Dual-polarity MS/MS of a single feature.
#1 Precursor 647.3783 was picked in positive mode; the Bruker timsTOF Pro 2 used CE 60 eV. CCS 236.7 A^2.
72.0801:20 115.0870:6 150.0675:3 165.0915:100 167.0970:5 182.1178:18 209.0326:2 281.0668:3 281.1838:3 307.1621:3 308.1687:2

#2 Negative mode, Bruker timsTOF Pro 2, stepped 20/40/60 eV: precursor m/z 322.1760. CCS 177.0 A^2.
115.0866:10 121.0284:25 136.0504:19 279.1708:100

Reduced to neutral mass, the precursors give 323.1855 from 647.3783 as [2M+H]+; 323.1833 from 322.1760 as [M-H]-.
Which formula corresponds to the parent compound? C16H25N3O4
Which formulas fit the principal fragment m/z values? from the [M-H]- precursor, 279.1708 C15H23N2O3-; 136.0504 C6H6N3O-; 121.0284 C7H5O2-; 115.0866 C5H11N2O-
Identify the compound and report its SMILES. c1cc(OC)c(OC)cc1CCNC(=O)C(NC(N)=O)C(C)C
What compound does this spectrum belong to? (2S)-2-(carbamoylamino)-N-[2-(3,4-dimethoxyphenyl)ethyl]-3-methylbutanamide
